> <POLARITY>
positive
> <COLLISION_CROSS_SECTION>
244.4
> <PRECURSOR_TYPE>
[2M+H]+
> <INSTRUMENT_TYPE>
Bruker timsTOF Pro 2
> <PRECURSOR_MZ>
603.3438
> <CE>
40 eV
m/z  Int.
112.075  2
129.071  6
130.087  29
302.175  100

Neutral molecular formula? C18H23NO3
Precursor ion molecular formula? C36H47N2O6+
RDBE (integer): 8
What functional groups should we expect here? carboxylic acid, amide, benzene ring, piperidine
Give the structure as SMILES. O=C(O)C1CCN(C(=O)CC2CCc3ccccc3C2)CC1
